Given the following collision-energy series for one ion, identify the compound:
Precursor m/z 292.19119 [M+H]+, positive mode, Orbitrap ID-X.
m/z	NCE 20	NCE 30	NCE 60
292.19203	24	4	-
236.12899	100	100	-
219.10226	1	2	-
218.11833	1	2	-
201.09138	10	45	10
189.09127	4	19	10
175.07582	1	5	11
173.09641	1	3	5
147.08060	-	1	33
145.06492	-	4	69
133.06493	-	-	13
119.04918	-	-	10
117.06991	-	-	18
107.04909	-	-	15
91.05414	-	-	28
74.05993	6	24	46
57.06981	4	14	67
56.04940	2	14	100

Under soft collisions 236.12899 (C13H18NO3+) leads; under hard collisions 56.04940 (C3H6N+) leads.
Q: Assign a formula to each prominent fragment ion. 236.12899 C13H18NO3+; 201.09138 C13H13O2+; 189.09127 C12H13O2+; 175.07582 C11H11O2+; 147.08060 C10H11O+; 145.06492 C10H9O+; 133.06493 C9H9O+; 119.04918 C8H7O+. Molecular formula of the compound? C17H25NO3. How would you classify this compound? Benzenoids / Tetralins. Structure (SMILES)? CC(C)(C)NCC(O)COc1cccc2c1CCCC2=O. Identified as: Levobunolol.
